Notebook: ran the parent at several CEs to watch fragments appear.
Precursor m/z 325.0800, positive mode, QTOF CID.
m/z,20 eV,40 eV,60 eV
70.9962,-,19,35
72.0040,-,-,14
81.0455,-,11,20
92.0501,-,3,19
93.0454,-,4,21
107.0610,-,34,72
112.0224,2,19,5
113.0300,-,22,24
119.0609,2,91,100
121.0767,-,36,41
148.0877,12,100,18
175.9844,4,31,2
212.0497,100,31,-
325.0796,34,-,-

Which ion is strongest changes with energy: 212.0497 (C8H10N3O2S+) at the low end, 119.0609 (C7H7N2+) at the high end.
Note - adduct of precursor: [M+H]+
Peak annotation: 212.0497 C8H10N3O2S+, 175.9844 C5H6NO2S2+, 148.0877 C8H10N3+, 121.0767 C7H9N2+, 119.0609 C7H7N2+, 113.0300 C5H7NS+, 112.0224 C5H6NS+, 107.0610 C6H7N2+
Composition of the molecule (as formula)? C13H16N4O2S2
Predicted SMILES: Cc1nc(C)c(S(=O)(=O)N2CCC(c3cnccn3)C2)s1
